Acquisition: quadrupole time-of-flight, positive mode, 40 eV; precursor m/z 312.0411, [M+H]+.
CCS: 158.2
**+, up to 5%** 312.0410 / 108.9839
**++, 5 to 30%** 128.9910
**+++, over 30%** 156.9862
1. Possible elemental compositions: C8H16Cl2FNO6 (-0.2 ppm), C12H10ClF4NO2 (+0.7 ppm), C7H15F2NO6S2 (+9.4 ppm); 72 CHNOPSFCl formulas within 10 ppm
2. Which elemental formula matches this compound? C12H10ClF4NO2
3. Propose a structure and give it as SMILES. C1CC(O)(C(F)(F)F)CN1C(=O)c1ccc(F)cc1Cl
